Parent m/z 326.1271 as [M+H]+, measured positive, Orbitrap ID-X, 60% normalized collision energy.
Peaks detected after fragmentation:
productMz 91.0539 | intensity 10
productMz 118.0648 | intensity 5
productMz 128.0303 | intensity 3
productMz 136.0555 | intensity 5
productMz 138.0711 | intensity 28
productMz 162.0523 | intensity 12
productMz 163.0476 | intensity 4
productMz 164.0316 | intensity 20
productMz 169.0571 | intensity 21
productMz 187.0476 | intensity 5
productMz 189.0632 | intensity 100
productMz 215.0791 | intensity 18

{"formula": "C16H15F4N3", "name": "1-(2-fluorophenyl)-4-[4-(trifluoromethyl)pyridin-2-yl]piperazine", "smiles": "c1cc(C(F)(F)F)cc(N2CCN(c3ccccc3F)CC2)n1"}
